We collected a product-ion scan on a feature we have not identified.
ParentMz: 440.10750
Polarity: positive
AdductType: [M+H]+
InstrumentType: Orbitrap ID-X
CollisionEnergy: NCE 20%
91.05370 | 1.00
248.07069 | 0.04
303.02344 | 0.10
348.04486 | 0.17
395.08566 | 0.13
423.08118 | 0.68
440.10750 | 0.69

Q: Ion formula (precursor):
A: C21H23BrN5O+
Q: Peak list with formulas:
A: 423.08118 C21H20BrN4O+, 395.08566 C20H20BrN4+, 348.04486 C14H15BrN5O+, 303.02344 C13H12BrN4+, 91.05370 C7H7+
Q: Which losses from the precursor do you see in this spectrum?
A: H3N (ammonia) to 423.08118; CH3NO (formamide (or NH3 + CO)) to 395.08566; C7H8 (toluene) to 348.04486
Q: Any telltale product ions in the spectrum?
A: 91.05370 = benzyl/tropylium
Q: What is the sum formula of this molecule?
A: C21H22BrN5O
Q: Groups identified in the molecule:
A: amide, aniline nitrogen, benzene ring, piperidine, aryl bromide
Q: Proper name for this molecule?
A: 1-[4-benzyl-5-(3-bromophenyl)-4H-1,2,4-triazol-3-yl]piperidine-4-carboxamide
Q: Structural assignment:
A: C(N)(=O)C1CCN(c2nnc(-c3cccc(Br)c3)n2Cc2ccccc2)CC1
